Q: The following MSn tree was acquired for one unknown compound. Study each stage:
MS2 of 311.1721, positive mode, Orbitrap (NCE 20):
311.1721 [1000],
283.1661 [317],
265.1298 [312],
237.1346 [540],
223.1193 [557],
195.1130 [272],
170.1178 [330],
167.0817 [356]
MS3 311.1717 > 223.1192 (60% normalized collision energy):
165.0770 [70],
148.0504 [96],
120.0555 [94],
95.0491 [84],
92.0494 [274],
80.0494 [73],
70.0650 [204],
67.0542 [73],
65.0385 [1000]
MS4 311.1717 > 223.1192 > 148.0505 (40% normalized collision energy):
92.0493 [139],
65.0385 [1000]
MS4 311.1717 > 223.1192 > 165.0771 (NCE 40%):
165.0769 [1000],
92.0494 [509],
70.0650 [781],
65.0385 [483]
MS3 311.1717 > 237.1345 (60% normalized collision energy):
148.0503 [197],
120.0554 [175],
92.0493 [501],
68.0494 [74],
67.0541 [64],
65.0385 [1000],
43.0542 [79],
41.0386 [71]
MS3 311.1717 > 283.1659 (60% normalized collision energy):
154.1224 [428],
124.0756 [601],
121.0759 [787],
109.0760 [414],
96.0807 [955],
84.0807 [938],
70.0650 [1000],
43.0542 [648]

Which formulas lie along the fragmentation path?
C14H23N4O4+ -(C4H8O2)-> C10H15N4O2+ -(C3H9NO)-> C7H6N3O+
C14H23N4O4+ -(C4H8O2)-> C10H15N4O2+ -(C3H6O)-> C7H9N4O+
C14H23N4O4+ -(C3H6O2)-> C11H17N4O2+
C14H23N4O4+ -(N2)-> C14H23N2O4+
So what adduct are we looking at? [M+H]+
Which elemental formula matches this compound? C14H22N4O4
Best-matching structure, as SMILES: C1CCN(C(=O)COCCC)C1c1n[nH]nc1C(=O)OCC
